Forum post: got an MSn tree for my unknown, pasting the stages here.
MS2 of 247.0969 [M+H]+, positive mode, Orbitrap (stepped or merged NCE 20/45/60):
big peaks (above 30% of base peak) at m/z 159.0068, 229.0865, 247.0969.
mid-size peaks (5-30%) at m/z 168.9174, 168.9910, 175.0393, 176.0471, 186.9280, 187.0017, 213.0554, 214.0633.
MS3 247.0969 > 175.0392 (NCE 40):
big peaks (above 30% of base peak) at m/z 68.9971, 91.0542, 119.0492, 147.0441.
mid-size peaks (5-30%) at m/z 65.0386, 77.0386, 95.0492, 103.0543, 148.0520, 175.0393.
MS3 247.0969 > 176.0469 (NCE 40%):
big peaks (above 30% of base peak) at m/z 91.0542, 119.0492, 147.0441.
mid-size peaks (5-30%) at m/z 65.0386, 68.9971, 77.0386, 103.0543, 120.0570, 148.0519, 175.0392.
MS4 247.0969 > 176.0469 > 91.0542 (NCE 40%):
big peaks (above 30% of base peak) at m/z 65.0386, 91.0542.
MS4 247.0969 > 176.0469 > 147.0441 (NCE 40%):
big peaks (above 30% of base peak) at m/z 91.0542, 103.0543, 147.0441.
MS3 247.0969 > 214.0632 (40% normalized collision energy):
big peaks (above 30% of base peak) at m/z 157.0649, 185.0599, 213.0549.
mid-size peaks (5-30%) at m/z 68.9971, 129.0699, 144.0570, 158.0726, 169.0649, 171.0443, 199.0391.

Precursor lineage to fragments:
C14H15O4+ -(C4H8O)-> C10H7O3+
C14H15O4+ -(C4H7O)-> C10H8O3+ -(CHO)-> C9H7O2+
C14H15O4+ -(CH5O)-> C13H10O3+
Provide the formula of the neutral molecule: C14H14O4. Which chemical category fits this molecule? Phenylpropanoids and polyketides > Coumarins and derivatives > Pyranocoumarins. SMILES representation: CC1(C)Oc2cc3oc(=O)ccc3cc2CC1O. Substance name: Decursinol.
